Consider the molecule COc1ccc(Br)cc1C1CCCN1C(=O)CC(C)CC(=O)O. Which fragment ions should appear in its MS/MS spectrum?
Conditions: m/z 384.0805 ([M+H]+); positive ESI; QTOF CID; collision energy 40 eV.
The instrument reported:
mz=100.0763 int=4 = C5H10NO+; mz=112.0762 int=3 = C6H10NO+; mz=128.0705 int=3 = C6H10NO2+; mz=129.0702 int=6 = C10H9+; mz=144.0576 int=3 = C10H8O+; mz=145.0652 int=18 = C10H9O+; mz=159.0811 int=14 = C11H11O+; mz=160.0884 int=100 = C11H12O+; mz=168.9649 int=7 = C7H6Br+; mz=198.9756 int=13 = C8H8BrO+; mz=239.0072 int=5 = C11H12BrO+; mz=338.0752 int=3 = C16H21BrNO2+.
